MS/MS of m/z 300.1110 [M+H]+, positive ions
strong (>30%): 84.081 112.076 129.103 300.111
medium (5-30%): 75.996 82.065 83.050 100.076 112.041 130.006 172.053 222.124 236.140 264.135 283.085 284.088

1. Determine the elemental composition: C13H18ClN3O3
2. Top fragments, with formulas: 129.103 C6H13N2O+; 112.076 C6H10NO+; 84.081 C5H10N+
3. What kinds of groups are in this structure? amide; pyrrolidine; aryl chloride
4. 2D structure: Cc1noc(Cl)c1CCC(=O)N1CC(C)C(C(N)=O)C1
5. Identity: (3S,4S)-1-[3-(5-chloro-3-methyl-1,2-oxazol-4-yl)propanoyl]-4-methylpyrrolidine-3-carboxamide
6. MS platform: Bruker timsTOF Pro 2
7. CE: stepped 20/40/60 eV
8. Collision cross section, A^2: 163.5
